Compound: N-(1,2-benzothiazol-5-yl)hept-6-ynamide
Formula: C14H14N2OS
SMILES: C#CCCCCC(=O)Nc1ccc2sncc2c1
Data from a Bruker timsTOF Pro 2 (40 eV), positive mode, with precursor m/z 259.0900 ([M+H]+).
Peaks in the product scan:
77.039 | 197 [C6H5+] / 79.054 | 469 [C6H7+] / 81.070 | 261 [C6H9+] / 118.053 | 816 / 122.006 | 138 / 124.022 | 134 / 149.017 | 580 [C7H5N2S+] / 151.033 | 1000 [C7H7N2S+] / 152.017 | 147 / 177.012 | 93 [C8H5N2OS+] / 191.028 | 371 [C9H7N2OS+] / 259.090 | 83 [C14H15N2OS+]
CCS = 166.3
